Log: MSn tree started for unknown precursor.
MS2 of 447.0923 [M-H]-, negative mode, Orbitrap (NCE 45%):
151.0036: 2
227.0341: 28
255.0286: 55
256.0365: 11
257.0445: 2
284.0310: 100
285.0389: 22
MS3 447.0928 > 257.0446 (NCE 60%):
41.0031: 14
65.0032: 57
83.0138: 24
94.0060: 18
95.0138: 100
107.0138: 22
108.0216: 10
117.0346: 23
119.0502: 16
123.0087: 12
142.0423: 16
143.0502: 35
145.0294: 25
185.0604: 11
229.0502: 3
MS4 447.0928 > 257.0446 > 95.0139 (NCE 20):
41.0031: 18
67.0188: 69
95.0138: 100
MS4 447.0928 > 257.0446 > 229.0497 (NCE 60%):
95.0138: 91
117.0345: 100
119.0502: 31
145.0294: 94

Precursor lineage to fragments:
C21H19O11- -(C7H10O6)-> C14H9O5- -(C9H6O3)-> C5H3O2-
C21H19O11- -(C7H10O6)-> C14H9O5- -(CO)-> C13H9O4-
formula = C21H20O11
class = Flavonoid glycosides
smiles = O=c1c(OC2OC(CO)C(O)C(O)C2O)c(-c2ccc(O)cc2)oc2cc(O)cc(O)c12
reported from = Camellia sinensis, Phaseolus vulgaris, Ginkgo biloba, Humulus lupulus and 533 more
